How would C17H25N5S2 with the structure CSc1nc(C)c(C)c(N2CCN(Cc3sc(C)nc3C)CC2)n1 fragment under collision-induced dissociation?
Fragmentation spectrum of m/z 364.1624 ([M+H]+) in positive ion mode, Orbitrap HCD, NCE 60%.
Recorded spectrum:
m/z	intensità	assegnazione
126.0366	100.0	C6H8NS+
85.0102	17.8
210.1055	11.1	C10H16N3S+
196.0898	10.3	C9H14N3S+
169.0790	7.8	C8H13N2S+
239.1320	4.6	C11H19N4S+
44.9791	2.5	CHS+
155.0630	2.3	C7H11N2S+
182.0740	2.1	C8H12N3S+
